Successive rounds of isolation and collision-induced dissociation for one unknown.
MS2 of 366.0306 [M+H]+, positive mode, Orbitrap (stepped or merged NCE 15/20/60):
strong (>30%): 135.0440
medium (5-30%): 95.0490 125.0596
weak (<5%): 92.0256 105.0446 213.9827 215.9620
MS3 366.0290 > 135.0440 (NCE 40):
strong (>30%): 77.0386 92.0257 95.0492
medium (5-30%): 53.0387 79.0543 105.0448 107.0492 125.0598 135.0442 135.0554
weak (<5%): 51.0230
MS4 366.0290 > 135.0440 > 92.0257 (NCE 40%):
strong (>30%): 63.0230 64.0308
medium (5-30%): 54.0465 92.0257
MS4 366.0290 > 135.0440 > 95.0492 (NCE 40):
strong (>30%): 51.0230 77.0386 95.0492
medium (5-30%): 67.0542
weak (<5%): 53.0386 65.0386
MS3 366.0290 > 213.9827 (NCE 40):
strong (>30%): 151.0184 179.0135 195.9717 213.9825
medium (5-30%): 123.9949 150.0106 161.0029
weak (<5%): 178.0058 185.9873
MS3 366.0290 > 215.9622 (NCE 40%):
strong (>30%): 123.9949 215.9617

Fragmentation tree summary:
C17H14Cl2NO4+ -(C9H7Cl2NO2)-> C8H7O2+ -(C2H3O)-> C6H4O+
C17H14Cl2NO4+ -(C9H7Cl2NO2)-> C8H7O2+ -(C2O)-> C6H7O+
C17H14Cl2NO4+ -(C8H8O3)-> C9H6Cl2NO+
C17H14Cl2NO4+ -(C9H10O2)-> C8H4Cl2NO2+
formula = C17H13Cl2NO4
smiles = c1cc(OC)ccc1C(=O)CC1(O)C(=O)Nc2c(Cl)ccc(Cl)c21
name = YK-4-279
